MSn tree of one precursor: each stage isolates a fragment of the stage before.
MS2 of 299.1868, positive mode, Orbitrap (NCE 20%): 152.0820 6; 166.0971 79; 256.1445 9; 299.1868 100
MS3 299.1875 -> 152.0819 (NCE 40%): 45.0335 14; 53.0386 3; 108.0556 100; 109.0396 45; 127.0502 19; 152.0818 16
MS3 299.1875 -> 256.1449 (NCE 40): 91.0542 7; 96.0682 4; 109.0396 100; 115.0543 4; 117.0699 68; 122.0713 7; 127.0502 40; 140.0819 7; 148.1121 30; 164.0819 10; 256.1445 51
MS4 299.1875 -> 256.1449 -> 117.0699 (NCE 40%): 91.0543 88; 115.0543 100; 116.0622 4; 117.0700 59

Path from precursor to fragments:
C17H23N4O+ -(C10H13N)-> C7H10N3O+
C17H23N4O+ -(C2H5N)-> C15H18N3O+ -(C6H9N3O)-> C9H9+
adduct: [M+H]+
formula: C17H22N4O
smiles: Cc1cc(C(=O)N2CCN(C)C(Cc3ccccc3)C2)n[nH]1
